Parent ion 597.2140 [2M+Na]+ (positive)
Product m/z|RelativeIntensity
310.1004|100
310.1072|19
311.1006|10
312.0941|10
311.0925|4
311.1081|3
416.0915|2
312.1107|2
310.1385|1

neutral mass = 287.1126
formula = C12H21N3OS2
instrument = Bruker timsTOF Pro 2
collision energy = 20 eV
ccs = 244.9
